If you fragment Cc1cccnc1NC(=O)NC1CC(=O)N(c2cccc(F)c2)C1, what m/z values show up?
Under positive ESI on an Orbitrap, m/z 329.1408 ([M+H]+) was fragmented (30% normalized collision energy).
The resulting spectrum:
109.076:22 <C6H9N2+>
135.055:74 <C7H7N2O+>
152.082:100 <C7H10N3O+>
178.066:79 <C10H9FNO+>
221.072:12 <C11H10FN2O2+>
329.140:3 <C17H18FN4O2+>
